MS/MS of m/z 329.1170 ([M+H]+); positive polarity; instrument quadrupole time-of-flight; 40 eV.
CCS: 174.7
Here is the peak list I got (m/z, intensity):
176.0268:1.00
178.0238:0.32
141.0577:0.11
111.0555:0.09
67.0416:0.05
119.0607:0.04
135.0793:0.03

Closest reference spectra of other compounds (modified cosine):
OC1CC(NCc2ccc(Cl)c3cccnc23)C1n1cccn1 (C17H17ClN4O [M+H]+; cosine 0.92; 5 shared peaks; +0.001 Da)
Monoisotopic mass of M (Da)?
328.1091
What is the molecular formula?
C17H17ClN4O
Give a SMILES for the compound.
OC1CC(NCc2cc(Cl)cc3cccnc23)C1n1cccn1
